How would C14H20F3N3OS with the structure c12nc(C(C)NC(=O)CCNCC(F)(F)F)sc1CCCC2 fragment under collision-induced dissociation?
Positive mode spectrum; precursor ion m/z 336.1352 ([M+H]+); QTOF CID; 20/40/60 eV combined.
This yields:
Intense [above 30% of base peak]: 166.0695
Moderate [5-30%]: 79.0548, 138.0380, 168.0661, 237.1067 [C12H17N2OS+], 336.1365 [C14H21F3N3OS+]
Faint [below 5%]: 77.0391, 112.0373 [C3H5F3N+], 113.0428
Collision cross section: 171.0
